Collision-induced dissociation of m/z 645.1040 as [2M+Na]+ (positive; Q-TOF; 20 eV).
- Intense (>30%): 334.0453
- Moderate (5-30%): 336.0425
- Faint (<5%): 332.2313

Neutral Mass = 311.0561
Formula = C14H14ClNO5
